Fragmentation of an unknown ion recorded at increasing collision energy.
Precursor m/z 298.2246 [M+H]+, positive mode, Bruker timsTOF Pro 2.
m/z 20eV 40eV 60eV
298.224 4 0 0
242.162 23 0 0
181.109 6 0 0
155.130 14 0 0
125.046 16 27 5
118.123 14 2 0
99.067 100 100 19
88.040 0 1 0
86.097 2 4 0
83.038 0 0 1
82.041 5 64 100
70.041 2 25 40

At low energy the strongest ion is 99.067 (C3H7N4+), but at high energy 82.041 (C3H4N3+) outgrows it.
fragments	242.162 C10H20N5O2+; 155.130 C7H15N4+; 125.046 C4H5N4O+; 118.123 C6H16NO+; 99.067 C3H7N4+; 82.041 C3H4N3+; 70.041 C2H4N3+
formula	C14H27N5O2
smiles	COC(CNC(=O)NCc1ncnn1C(C)(C)C)C(C)C
name	1-[(1-tert-butyl-1H-1,2,4-triazol-5-yl)methyl]-3-(2-methoxy-3-methylbutyl)urea
